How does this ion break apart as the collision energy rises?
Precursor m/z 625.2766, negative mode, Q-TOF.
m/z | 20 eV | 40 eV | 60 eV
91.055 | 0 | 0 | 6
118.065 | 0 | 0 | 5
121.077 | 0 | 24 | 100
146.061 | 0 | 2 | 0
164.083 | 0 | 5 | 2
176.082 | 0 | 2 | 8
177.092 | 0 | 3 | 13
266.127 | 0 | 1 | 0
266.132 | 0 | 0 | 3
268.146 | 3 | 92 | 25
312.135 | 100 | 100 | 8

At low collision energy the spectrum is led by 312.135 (C17H18N3O3-); at high energy, 121.077 (C7H9N2-) takes over.
Adduct: [2M-H]-
Fragments: 312.135 C17H18N3O3-; 268.146 C16H18N3O-; 121.077 C7H9N2-
Formula: C17H19N3O3
Name: (2R)-2-[(3-ethyl-6-methylpyridazin-4-yl)formamido]-3-phenylpropanoic acid
Smiles: CCc1nnc(C)cc1C(=O)NC(Cc1ccccc1)C(=O)O
